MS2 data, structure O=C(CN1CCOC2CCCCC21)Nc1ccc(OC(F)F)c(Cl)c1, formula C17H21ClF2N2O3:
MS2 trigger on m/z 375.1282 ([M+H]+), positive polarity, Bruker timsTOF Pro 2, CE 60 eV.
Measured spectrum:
72.0451:6[C3H6NO+] 74.0607:6[C3H8NO+] 77.0392:4 79.0547:10[C6H7+] 81.0706:13[C6H9+] 86.0604:10[C4H8NO+] 94.0658:4 110.0970:16[C7H12N+] 154.1237:100[C9H16NO+] 156.0218:19 206.0195:22[C8H7ClF2NO+] 209.0489:4
CCS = 188.2
